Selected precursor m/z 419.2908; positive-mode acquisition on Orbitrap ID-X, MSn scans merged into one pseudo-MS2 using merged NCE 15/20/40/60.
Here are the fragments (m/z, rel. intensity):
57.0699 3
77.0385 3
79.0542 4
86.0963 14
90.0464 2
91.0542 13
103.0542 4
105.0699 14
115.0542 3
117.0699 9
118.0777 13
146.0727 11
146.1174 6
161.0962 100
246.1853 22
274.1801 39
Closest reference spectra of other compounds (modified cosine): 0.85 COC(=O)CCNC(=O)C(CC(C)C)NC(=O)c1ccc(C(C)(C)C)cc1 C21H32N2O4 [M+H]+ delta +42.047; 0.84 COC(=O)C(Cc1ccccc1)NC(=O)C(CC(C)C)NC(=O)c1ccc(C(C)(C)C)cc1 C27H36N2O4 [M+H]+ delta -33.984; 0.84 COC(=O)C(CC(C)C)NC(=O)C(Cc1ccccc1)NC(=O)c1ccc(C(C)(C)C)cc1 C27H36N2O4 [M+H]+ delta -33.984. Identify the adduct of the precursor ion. [M+H]+. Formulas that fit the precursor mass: C17H38N8O2S (-0.8 ppm), C24H38N2O4 (+0.9 ppm), C22H43FN2S2 (-3.9 ppm), C25H39FN2S (+4.1 ppm), C17H35FN8O3 (+4.6 ppm); 17 CHNOPSFCl formulas within 5 ppm. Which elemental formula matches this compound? C24H38N2O4. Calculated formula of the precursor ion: C24H39N2O4+. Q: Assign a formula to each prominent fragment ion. 274.1801 C17H24NO2+, 246.1853 C16H24NO+, 161.0962 C11H13O+. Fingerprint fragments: 86.0963 = leucine/isoleucine immonium, 77.0385 = phenyl, 57.0699 = butyl cation. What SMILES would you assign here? N(C(=O)C(CC(C)C)NC(=O)c1ccc(C(C)(C)C)cc1)C(CC(C)C)C(=O)OC.
